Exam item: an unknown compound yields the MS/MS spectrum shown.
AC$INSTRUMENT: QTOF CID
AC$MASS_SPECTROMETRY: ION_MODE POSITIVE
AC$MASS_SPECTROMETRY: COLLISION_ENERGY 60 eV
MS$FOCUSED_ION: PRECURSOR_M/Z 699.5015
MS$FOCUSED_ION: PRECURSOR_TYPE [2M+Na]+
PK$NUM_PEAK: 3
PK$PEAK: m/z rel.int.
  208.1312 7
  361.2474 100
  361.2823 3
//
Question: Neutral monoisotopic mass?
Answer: 338.2569
Question: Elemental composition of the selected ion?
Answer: C38H68N4NaO6+
Question: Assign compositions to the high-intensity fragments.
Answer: 208.1312 C10H19NNaO2+
Question: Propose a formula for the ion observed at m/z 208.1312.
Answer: C10H19NNaO2+
Question: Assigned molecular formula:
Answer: C19H34N2O3
Question: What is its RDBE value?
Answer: 4
Question: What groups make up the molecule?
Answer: urea; piperidine
Question: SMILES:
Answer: C1CCC(NC(=O)N2CCC(OCC3CCOC3)CC2)C(CC)C1
Question: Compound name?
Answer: N-(2-ethylcyclohexyl)-4-[(oxolan-3-yl)methoxy]piperidine-1-carboxamide
